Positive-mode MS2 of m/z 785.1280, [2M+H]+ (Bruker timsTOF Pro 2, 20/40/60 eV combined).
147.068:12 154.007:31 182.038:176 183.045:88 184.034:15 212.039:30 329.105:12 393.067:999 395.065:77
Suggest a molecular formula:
C18H17ClN2O4S
RDB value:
11
What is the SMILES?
CC1CN(S(=O)(=O)c2ccc3c(c2)C(=O)NCC3)c2cccc(Cl)c2O1
Proposed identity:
7-[(8-chloro-2-methyl-3,4-dihydro-2H-1,4-benzoxazin-4-yl)sulfonyl]-1,2,3,4-tetrahydroisoquinolin-1-one
